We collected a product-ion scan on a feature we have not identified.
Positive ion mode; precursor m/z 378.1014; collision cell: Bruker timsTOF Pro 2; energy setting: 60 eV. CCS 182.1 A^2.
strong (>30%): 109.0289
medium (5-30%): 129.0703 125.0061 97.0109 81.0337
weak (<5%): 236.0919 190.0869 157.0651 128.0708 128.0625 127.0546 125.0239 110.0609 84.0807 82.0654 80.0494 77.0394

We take [M+H]+, so the intact neutral weighs 378.1014 - 1.0073 = 377.0941 Da.
Accurate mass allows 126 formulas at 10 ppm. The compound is C18H19NO6S (+2.2 ppm, 10 rings plus double bonds).
Fragment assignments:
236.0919 C12H14NO4+, loss of C6H6O2S
125.0061 C6H5OS+, loss of C12H15NO5
109.0289 C6H5O2+, loss of C12H15NO4S
97.0109 C5H5S+, loss of C13H15NO6
81.0337 C5H5O+, loss of C13H15NO5S
Substructures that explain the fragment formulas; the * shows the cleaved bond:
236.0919 *Cc1ccoc1C(=O)N1CCCC(C(=O)O)C1
109.0289 *Cc1ccoc1C(*)=O
81.0337 *Cc1ccoc1*
The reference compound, c1ccccc1S(=O)(=O)Cc1ccoc1C(=O)N1CCCC(C(=O)O)C1, has the formula C18H19NO6S.
